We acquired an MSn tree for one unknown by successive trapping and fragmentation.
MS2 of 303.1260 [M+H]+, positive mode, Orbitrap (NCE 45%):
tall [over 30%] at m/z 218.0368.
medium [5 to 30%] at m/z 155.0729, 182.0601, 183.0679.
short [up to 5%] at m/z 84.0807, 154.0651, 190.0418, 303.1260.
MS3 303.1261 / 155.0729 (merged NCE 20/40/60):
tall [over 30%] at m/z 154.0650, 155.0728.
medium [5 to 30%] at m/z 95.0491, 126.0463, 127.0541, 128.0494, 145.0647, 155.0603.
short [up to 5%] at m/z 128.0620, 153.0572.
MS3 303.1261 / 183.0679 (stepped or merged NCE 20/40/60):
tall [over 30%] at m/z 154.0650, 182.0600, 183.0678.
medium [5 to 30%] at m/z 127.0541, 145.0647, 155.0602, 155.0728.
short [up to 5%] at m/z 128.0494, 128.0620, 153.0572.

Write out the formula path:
C17H20ClN2O+, minus C6H11ClNO gives C11H9N+
Formula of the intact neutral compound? C17H19ClN2O
Structural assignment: Clc1ccccc1Oc1ncccc1CN1CCCCC1
